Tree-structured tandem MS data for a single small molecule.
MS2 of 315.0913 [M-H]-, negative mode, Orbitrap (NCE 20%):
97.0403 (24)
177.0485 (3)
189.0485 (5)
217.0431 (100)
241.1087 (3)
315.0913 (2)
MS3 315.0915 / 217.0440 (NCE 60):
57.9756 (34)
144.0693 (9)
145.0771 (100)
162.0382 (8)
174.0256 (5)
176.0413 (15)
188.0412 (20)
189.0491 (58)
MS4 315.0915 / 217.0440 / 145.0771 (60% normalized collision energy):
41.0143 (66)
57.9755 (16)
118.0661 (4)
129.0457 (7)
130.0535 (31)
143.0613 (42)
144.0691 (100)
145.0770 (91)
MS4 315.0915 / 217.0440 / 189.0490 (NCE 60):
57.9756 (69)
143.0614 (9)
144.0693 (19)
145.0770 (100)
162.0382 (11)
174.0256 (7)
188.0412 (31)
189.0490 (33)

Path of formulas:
C15H15N4O2S-, minus C4H6N2O gives C11H9N2OS-, minus C2OS gives C9H9N2-
C15H15N4O2S-, minus C4H6N2O gives C11H9N2OS-, minus CO gives C10H9N2S-
{"formula": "C15H16N4O2S", "smiles": "Cc1cc(NC(=O)CSc2nc3cc(C)c(C)cc3[nH]2)no1"}
